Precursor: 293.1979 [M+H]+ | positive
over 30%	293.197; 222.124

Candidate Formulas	C12H25FN4O3 (-1.5 ppm), C15H24N4O2 (+2.4 ppm), C13H29N2O3P (-3.3 ppm), C14H28O6 (+7.0 ppm), C12H28N4O2S (-9.2 ppm); 10 CHNOPSFCl formulas within 10 ppm
Formula	C15H24N4O2
Neutral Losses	C4H9N (pyrrolidine) to 222.124
Groups	amide; methoxy; tertiary amine; pyrrolidine; pyrazole
Smiles	COC1CC(CN2CCCC2)N(C(=O)c2cnn(C)c2)C1
Instrument	Bruker timsTOF Pro 2
Collision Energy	20 eV
Ccs	170.2
